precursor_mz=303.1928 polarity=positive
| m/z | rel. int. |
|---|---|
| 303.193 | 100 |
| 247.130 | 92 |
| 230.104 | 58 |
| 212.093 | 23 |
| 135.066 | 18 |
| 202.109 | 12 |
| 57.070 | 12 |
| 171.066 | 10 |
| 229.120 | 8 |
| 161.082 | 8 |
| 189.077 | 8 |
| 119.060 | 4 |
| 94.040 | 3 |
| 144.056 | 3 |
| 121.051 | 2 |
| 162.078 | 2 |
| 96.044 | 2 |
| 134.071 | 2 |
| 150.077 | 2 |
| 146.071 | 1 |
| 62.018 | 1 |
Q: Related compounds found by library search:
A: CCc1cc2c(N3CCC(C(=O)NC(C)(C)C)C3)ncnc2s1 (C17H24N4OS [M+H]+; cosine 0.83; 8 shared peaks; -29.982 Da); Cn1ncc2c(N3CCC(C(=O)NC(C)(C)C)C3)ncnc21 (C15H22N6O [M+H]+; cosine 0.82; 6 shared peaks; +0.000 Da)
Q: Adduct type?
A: [M+H]+
Q: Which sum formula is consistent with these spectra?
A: C15H22N6O
Q: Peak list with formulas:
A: 247.130 C11H15N6O+, 230.104 C11H12N5O+, 212.093 C11H10N5+
Q: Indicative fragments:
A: 57.070 = butyl cation
Q: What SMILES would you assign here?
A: Cc1nnc2c(N3CCC(C(=O)NC(C)(C)C)C3)nccn12
Q: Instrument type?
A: Orbitrap ID-X
Q: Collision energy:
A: merged NCE 20/30/60
